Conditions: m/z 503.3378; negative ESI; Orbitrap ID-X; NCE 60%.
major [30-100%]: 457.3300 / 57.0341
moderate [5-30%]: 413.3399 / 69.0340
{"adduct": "[M+HCOO]-", "formula": "C29H46O4", "name": "Platanic acid", "smiles": "CC(=O)C1CCC2(C(=O)O)CCC3(C)C(CCC4C5(C)CCC(O)C(C)(C)C5CCC43C)C12", "reported_from": "Melaleuca ericifolia, Melaleuca leucadendra"}
